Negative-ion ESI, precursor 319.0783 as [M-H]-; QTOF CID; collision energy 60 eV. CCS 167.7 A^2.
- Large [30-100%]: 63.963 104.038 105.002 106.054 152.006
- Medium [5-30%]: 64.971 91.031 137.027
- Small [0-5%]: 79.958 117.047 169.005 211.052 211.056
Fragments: 137.027 C4H9O3S-, 105.002 C3H5O2S-, 64.971 HO2S-, 63.963 O2S-
Formula: C12H20N2O4S2
Rdbe: 4
Groups: methoxy, aniline nitrogen, sulfonamide, benzene ring
Smiles: COC(C)CS(=O)(=O)Nc1ccccc1N=S(C)(C)=O
